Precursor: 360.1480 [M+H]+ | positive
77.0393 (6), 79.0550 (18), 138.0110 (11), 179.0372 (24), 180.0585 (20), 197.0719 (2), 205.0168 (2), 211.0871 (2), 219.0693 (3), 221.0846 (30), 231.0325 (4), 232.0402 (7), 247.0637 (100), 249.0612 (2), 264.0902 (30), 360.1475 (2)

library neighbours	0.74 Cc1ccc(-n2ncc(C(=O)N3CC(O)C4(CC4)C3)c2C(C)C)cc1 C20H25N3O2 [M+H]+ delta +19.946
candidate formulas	C19H22ClN3O2 (+1.9 ppm), C18H22N3O3P (+2.4 ppm), C17H18F5N3 (-3.8 ppm), C14H22FN5O3S (-5.6 ppm), C12H27ClN3O5P (+8.5 ppm); 69 CHNOPSFCl formulas within 10 ppm
formula	C19H22ClN3O2
precursor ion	C19H23ClN3O2+
fragments	264.0902 C13H15ClN3O+, 247.0637 C13H12ClN2O+, 221.0846 C12H14ClN2+, 179.0372 C9H8ClN2+, 79.0550 C6H7+
diagnostic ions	77.0393 = phenyl
smiles	CC(C)c1c(C(=O)NC2C=CC(CO)C2)cnn1-c1ccccc1Cl
instrument	Bruker timsTOF Pro 2
collision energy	40 eV
ccs	187.3
